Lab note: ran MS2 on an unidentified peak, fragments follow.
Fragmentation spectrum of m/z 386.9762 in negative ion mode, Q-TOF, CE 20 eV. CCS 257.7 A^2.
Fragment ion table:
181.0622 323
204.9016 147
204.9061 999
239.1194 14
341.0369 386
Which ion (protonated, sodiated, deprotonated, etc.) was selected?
[M-H]-
Molecular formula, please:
C14H14BrClN2O4
2D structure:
CC(Oc1ccc(Cl)cc1Br)C(=O)NC1CCC(=O)NC1=O
